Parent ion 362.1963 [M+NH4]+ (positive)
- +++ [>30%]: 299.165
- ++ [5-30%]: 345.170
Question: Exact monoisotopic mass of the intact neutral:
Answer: 344.1624
Question: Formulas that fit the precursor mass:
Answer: C20H24O5 (+0.3 ppm), C18H26F2O2S (+0.9 ppm), C21H25FOS (+4.2 ppm); 25 CHNOPSFCl formulas within 5 ppm
Question: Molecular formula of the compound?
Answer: C20H24O5
Question: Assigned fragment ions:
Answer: 345.170 C20H25O5+; 299.165 C19H23O3+
Question: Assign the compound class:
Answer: Lactones / Delta valerolactones
Question: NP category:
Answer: Terpenoids / Diterpenoids
Question: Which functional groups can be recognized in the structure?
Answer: lactone; furan
Question: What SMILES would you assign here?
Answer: CC1CCC2(C)C3(C)CCC2(OC3=O)C12CC(c1ccoc1)OC2=O
Question: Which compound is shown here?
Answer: Isochiliolide lactone
Question: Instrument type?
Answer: Orbitrap ID-X
Question: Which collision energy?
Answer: 20% (normalized)
